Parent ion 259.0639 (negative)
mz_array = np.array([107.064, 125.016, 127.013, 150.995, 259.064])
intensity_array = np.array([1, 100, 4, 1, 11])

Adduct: [M-H]-
Candidate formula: C14H13ClN2O
Molecular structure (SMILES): Cc1ncccc1NC(=O)Cc1ccc(Cl)cc1
Instrument: Bruker timsTOF Pro 2
Which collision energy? 20 eV
CCS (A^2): 161.6
